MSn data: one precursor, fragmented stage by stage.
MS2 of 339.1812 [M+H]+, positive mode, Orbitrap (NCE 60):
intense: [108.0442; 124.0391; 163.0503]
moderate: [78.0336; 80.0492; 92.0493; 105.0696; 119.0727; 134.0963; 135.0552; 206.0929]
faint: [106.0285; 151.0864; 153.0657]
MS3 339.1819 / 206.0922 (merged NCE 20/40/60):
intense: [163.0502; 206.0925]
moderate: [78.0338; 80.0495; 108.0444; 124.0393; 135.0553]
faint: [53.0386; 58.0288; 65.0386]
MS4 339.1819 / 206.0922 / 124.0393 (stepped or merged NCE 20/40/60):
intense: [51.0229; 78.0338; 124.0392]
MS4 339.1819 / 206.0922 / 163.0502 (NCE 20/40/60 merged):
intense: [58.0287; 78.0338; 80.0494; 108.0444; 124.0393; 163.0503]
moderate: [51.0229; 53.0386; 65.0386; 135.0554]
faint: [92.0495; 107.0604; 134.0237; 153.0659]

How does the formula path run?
C19H23N4O2+, minus C9H11N gives C10H12N3O2+, minus C2H5N gives C8H7N2O2+
State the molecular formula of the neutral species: C19H22N4O2
Structural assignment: CNC(=O)c1ccc(C(=O)N2CCN(C)CC2c2ccccc2)cn1
